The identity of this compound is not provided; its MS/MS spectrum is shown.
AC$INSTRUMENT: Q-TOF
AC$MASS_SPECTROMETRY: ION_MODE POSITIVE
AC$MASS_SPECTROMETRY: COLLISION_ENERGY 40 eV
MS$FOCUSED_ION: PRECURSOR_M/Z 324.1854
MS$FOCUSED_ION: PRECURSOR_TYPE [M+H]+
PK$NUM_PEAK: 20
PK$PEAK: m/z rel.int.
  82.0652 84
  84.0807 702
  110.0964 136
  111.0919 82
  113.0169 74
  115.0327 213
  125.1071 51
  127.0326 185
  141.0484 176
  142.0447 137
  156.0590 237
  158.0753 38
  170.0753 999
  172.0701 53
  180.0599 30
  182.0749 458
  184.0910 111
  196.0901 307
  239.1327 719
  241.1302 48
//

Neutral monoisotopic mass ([M+H]+): 324.1854 - 1.0073 = 323.1781 Da
Neutral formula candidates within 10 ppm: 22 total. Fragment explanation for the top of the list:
C15H25N5OS +0.4 ppm, 98%
C14H27ClFN3O2 +1.7 ppm, 90%
C13H27FN3O3P +2.2 ppm, 96%
C12H26FN5O2S -3.1 ppm, 67%
C12H23F2N5O3 +3.8 ppm, 85%
Fragment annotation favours C15H25N5OS, with a +0.4 ppm error and RDBE of 6.
Working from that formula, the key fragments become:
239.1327 C11H19N4S+, loss of C4H7NO
196.0901 C9H14N3S+, loss of C6H12N2O
182.0749 C8H12N3S+, loss of C7H14N2O
170.0753 C7H12N3S+, loss of C8H14N2O
84.0807 C5H10N+, loss of C10H16N4OS
Answer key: N-cyclopropyl-2-[4-(3-ethyl-1,2,4-thiadiazol-5-yl)-1,4-diazepan-1-yl]propanamide (C15H25N5OS); SMILES CCc1nsc(N2CCCN(C(C)C(=O)NC3CC3)CC2)n1
